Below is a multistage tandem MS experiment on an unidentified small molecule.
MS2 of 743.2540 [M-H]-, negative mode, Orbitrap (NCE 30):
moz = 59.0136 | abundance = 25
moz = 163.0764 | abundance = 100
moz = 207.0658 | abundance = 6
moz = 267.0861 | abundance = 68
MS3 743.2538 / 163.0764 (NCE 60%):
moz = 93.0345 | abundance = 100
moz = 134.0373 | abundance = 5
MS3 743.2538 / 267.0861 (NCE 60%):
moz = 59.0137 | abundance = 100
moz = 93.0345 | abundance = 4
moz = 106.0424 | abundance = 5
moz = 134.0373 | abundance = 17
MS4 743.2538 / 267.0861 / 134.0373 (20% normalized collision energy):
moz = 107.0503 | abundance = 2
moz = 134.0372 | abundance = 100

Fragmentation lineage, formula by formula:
C37H43O16-, minus C27H32O14 gives C10H11O2-
C37H43O16-, minus C24H28O10 gives C13H15O6-, minus C5H9O4 gives C8H6O2-
Formula: C37H44O16
Class: Organooxygen compounds / Carbohydrates and carbohydrate conjugates
Smiles: CC(=O)OC(C)C(O)(Cc1ccc(O)cc1)C(=O)OC(C)C(O)(Cc1ccc(O)cc1)C(=O)OCc1ccc(OC2OC(CO)C(O)C(O)C2O)cc1
